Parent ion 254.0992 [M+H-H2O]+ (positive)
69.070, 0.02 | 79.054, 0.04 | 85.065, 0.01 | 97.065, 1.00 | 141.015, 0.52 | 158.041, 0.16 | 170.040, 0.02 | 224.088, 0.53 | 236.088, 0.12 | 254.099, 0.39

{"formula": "C13H15F2NO3", "neutral_losses": "CH2O (formaldehyde) to 224.088", "groups": "amide, alcohol, benzene ring, aryl fluoride", "name": "2,5-difluoro-N-[(4-hydroxyoxan-4-yl)methyl]benzamide", "smiles": "O=C(NCC1(O)CCOCC1)c1cc(F)ccc1F", "instrument": "Bruker timsTOF Pro 2", "collision_energy": "20 eV", "ccs": "151.7"}
